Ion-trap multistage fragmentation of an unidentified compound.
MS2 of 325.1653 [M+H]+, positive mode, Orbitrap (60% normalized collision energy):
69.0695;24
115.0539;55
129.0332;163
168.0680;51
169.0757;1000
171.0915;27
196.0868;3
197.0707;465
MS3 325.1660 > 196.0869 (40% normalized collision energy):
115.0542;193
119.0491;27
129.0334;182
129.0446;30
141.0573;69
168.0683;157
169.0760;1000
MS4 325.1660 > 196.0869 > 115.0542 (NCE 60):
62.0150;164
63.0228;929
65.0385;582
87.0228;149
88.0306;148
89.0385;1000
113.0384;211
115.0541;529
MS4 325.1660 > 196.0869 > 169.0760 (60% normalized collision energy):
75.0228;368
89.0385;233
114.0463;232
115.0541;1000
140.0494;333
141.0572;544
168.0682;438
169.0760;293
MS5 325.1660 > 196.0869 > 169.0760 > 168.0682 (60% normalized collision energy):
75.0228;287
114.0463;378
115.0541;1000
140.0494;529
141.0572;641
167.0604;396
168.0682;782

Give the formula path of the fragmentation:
C18H21N4O2+ -(C6H11NO2)-> C12H10N3+ -(CHN)-> C11H9N2+ -(H)-> C11H8N2+
{"formula": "C18H20N4O2", "smiles": "Cc1ccc(-c2ccc(C(=O)NC3CCC(C(N)=O)C3)cc2)nn1", "name": "rac-N-[(1R,3S)-3-carbamoylcyclopentyl]-4-(6-methylpyridazin-3-yl)benzamide"}
